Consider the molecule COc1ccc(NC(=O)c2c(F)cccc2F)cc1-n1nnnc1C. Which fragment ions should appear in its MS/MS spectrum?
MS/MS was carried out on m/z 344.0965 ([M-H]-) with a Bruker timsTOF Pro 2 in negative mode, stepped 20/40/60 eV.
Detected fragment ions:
M/Z | int
---: | ---:
73.009 | 9
93.015 | 44
113.021 | 100
122.023 | 6
133.039 | 3
230.069 | 9
344.093 | 24
